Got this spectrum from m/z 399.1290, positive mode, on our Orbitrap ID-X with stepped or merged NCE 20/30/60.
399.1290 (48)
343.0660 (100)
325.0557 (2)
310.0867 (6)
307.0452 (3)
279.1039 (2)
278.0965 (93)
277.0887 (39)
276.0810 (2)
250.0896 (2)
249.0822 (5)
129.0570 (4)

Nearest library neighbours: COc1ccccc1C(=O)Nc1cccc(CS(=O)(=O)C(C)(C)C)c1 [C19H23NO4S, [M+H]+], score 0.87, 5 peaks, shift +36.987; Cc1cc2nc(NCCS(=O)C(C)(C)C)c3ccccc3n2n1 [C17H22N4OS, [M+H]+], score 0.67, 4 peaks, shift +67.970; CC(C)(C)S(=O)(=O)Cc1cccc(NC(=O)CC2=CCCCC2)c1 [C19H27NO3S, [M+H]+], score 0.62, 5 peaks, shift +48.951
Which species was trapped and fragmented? [M+H]+
Which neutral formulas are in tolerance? C14H27ClN4O3S2 (+1.0 ppm), C20H19FN4O2S (+1.1 ppm), C13H25F3O8S (-1.3 ppm), C11H23Cl2F3N6O2 (+1.4 ppm); 90 CHNOPSFCl formulas within 5 ppm
From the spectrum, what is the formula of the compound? C20H19FN4O2S
Precursor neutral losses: C4H8 (butene) to 343.0660
What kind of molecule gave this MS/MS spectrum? Aminoquinolines and derivatives
SMILES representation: CC(C)(C)S(=O)(=O)c1ccc2nccc(Nc3n[nH]c4ccc(F)cc34)c2c1
